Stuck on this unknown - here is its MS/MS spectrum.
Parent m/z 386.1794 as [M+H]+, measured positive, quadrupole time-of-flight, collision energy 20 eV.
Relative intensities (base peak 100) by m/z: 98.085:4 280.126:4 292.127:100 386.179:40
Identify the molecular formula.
C20H21F2N5O
Structure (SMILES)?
Fc1ccc(-c2nc(CN3CCN(CCc4cnccn4)CC3)co2)cc1F
